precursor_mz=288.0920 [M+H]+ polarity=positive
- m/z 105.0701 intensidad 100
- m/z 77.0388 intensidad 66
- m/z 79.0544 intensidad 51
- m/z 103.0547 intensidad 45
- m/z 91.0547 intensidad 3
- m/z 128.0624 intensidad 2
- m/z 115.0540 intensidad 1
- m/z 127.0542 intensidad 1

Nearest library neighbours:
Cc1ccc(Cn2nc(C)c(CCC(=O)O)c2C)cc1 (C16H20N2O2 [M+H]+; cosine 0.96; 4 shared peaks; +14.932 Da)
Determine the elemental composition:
C13H13N5OS
Identify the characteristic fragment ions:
91.0547 = benzyl/tropylium, 77.0388 = phenyl
Rings/DBs:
10
Structure, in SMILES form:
c1ccc(CCSc2nnc(Cn3cncn3)o2)cc1
Instrument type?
Bruker timsTOF Pro 2
Which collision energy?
60 eV
Collision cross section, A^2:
168.8
